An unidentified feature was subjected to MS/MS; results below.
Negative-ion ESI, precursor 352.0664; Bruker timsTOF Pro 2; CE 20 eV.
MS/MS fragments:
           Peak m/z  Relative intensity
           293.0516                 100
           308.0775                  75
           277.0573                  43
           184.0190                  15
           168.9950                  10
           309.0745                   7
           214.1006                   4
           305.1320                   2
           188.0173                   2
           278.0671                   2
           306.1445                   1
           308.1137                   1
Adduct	[M-H]-
Precursor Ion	C16H15FNO5S-
Fragments	308.0775 C15H15FNO3S-
Formula	C16H16FNO5S
Rdbe	9
Smiles	COc1ccc(CC(=O)O)cc1S(=O)(=O)Nc1cc(C)ccc1F
